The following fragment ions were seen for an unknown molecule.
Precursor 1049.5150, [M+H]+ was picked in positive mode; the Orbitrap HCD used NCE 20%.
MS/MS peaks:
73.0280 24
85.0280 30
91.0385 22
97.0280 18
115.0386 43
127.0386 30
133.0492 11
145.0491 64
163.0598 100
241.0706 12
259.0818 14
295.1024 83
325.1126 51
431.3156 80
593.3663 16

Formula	C50H80O23
Smiles	CC1CCC2(OC1)OC1CC3C4CCC5CC(OC6OC(CO)C(OC7OC(CO)C(O)C(OC8OCC(O)C(O)C8O)C7OC7OC(CO)C(O)C(O)C7O)C(O)C6O)CCC5(C)C4CC(=O)C3(C)C1C2C
Name	Terrestrosin D
Reported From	Tribulus terrestris, Chlorophytum malayense, Hosta sieboldii, Hosta longipes and 2 more
